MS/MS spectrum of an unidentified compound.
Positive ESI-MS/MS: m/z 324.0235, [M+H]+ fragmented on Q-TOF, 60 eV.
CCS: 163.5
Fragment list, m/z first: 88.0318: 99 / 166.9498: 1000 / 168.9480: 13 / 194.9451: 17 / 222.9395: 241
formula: C14H14BrNO3
smiles: O1CCN(C(=O)c2cc3cccc(Br)c3o2)CC1C
